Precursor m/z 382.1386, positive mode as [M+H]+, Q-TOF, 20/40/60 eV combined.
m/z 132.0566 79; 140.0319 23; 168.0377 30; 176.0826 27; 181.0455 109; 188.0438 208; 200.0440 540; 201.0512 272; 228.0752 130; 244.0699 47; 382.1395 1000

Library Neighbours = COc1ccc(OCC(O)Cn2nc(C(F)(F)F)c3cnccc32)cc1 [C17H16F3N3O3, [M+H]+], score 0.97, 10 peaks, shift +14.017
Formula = C18H18F3N3O3
Groups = alcohol, benzene ring, pyridine, pyrazole, trifluoromethyl
Smiles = c12ccncc1c(C(F)(F)F)nn2CC(O)COc1ccc(OCC)cc1
